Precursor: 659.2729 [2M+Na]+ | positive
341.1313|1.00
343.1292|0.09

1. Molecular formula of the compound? C14H23FN2O3S
2. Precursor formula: C28H46F2N4NaO6S2+
3. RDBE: 4
4. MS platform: Bruker timsTOF Pro 2
5. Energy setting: 40 eV
6. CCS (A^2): 275.2
